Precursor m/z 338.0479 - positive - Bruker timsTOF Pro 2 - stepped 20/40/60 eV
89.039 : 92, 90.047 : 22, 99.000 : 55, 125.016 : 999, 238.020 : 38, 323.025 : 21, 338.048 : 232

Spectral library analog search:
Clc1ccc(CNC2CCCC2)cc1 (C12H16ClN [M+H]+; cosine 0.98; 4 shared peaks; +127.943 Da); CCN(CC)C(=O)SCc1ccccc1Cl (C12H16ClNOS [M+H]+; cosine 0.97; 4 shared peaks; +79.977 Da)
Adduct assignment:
[M+H]+
Which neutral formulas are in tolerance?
C10H12F5NO4S (-0.3 ppm), C13H12ClN5O2S (+1.8 ppm), C11H14ClFN3O4P (+3.5 ppm), C9H10F2N5O5P (+5.5 ppm); 100 CHNOPSFCl formulas within 10 ppm
Empirical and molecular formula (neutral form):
C13H12ClN5O2S
Peak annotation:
125.016 C7H6Cl+; 89.039 C7H5+
Any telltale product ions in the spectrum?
125.016 = chlorobenzyl
Does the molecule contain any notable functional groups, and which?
benzene ring, aryl chloride
Q: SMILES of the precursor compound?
CS(=O)c1nncn1Cc1nc(Cc2cccc(Cl)c2)no1
